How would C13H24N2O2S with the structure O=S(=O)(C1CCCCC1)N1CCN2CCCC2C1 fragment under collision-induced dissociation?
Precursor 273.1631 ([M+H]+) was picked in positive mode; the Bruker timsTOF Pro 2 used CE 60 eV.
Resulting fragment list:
big peaks [above 30% of base peak]: [82.0653 [C5H8N+]	84.0808 [C5H10N+]	96.0810 [C6H10N+]	125.1080 [C7H13N2+]]
mid-size peaks [5-30%]: [68.0498 [C4H6N+]	70.0653 [C4H8N+]	81.0577 [C5H7N+]	83.0857 [C6H11+]	94.0654 [C6H8N+]	95.0604 [C5H7N2+]	97.0763 [C5H9N2+]	123.0919 [C7H11N2+]	127.1234 [C7H15N2+]]
small peaks [below 5%]: [80.0486 [C5H6N+]]
